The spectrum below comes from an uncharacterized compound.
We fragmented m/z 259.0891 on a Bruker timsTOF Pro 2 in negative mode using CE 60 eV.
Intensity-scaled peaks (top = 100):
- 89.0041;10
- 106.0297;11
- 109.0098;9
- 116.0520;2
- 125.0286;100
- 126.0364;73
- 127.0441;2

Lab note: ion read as [M-H]-, so M = 259.0891 + 1.0073 = 260.0964 Da.
Of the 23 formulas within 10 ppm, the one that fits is C14H13FN2O2 (+1.0 ppm, RDBE 9).
MS2 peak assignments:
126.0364 C6H5FNO-, loss of C8H7NO
125.0286 C6H4FNO-, loss of C8H8NO
109.0098 C6H2FO-, loss of C8H10N2O
106.0297 C6H4NO-, loss of C8H8FNO
The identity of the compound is O=C(CCc1ccccn1)Nc1cc(F)ccc1O, formula C14H13FN2O2.
